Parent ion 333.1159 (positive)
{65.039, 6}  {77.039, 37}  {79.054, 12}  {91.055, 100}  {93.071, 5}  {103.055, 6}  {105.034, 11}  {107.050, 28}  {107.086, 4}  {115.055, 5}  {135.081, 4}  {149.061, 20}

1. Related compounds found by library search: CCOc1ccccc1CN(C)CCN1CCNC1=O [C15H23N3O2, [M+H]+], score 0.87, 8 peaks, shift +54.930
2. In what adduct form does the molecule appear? [M+H]+
3. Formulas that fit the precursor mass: C18H20O4S (+1.2 ppm), C11H17F5N4S (-2.4 ppm), C12H22F2O6S (-5.7 ppm), C11H21FO10 (-9.8 ppm); 75 CHNOPSFCl formulas within 10 ppm
4. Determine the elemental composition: C18H20O4S
5. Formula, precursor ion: C18H21O4S+
6. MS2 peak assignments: 149.061 C9H9O2+, 107.050 C7H7O+, 105.034 C7H5O+, 103.055 C8H7+, 91.055 C7H7+, 79.054 C6H7+, 77.039 C6H5+, 65.039 C5H5+
7. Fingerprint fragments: 91.055 = benzyl/tropylium, 77.039 = phenyl
8. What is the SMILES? C(c1ccccc1OCC)S(=O)Cc1cccc2c1OCCO2
9. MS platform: Bruker timsTOF Pro 2
10. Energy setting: 60 eV
11. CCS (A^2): 171.8
